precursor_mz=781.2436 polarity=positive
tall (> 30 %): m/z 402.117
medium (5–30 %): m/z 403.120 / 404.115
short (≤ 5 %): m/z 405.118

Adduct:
[2M+Na]+
What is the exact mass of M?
379.1274
What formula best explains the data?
C16H21ClF3N3O2
Instrument:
Bruker timsTOF Pro 2
Energy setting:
stepped 20/40/60 eV
CCS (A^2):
249.0
